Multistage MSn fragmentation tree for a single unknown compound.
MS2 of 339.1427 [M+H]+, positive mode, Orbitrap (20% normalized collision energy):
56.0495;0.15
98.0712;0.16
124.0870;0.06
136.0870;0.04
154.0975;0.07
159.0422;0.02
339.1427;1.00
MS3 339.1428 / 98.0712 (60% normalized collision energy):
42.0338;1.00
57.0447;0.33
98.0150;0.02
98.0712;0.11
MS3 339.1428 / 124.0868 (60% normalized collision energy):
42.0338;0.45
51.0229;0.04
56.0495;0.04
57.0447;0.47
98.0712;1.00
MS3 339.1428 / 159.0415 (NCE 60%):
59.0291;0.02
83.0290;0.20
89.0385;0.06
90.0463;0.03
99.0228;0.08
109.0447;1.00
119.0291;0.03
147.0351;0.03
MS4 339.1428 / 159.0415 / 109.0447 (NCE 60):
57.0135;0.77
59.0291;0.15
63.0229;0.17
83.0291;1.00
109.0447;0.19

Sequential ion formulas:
C16H18F3N4O+, minus C12H10F3NO gives C4H8N3+
C16H18F3N4O+, minus C10H8F3NO gives C6H10N3+
C16H18F3N4O+, minus C8H12N4O gives C8H6F3+, minus CF2 gives C7H6F+
FORMULA	C16H17F3N4O
SMILES	Cc1nc(C)n(C2CN(C(=O)Cc3ccccc3C(F)(F)F)C2)n1
NAME	1-[3-(3,5-dimethyl-1H-1,2,4-triazol-1-yl)azetidin-1-yl]-2-[2-(trifluoromethyl)phenyl]ethan-1-one
